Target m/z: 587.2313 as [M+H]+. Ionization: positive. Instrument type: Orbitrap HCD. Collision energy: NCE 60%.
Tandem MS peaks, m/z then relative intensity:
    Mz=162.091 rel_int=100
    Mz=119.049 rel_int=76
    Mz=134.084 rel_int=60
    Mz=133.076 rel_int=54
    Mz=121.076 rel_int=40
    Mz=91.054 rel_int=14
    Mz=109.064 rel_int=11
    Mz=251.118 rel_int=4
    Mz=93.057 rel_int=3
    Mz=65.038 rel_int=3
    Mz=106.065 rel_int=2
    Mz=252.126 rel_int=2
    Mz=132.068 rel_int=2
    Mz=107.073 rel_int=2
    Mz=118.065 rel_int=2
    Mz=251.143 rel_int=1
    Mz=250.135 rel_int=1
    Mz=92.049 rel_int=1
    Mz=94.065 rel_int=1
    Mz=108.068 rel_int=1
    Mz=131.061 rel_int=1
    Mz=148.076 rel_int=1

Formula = C32H34N4O5S
Smiles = COc1ccc(-c2cccc(C(=O)N(C)C)c2)cc1S(=O)(=O)Nc1cccc(NCCNC(=O)c2cccc(C)c2)c1
Name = Orexin 2 Receptor Agonist
